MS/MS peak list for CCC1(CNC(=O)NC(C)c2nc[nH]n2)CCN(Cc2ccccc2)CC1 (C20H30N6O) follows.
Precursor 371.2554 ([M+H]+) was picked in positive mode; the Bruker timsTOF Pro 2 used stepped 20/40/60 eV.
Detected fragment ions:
- BIG PEAKS, above 30% of base peak: 91.0548 [C7H7+], 259.1807 [C16H23N2O+], 371.2558 [C20H31N6O+]
- MID-SIZE PEAKS, 5-30%: 96.0561 [C4H6N3+], 167.1185 [C9H15N2O+], 169.1337 [C9H17N2O+]
- SMALL PEAKS, below 5%: 113.0829 [C4H9N4+], 124.1126 [C8H14N+], 126.1285 [C8H16N+], 186.1029, 216.1745 [C15H22N+]
Collision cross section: 190.9
